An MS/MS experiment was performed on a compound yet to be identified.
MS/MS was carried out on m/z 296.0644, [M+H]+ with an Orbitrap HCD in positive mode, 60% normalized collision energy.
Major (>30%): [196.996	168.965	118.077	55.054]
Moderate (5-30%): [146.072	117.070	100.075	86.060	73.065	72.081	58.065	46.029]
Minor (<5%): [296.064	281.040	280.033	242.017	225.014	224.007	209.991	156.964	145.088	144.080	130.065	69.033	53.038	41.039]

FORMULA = C14H18BrNO
SMILES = C1(C(C)(C)c2ccc(Br)cc2)=NC(C)(C)CO1
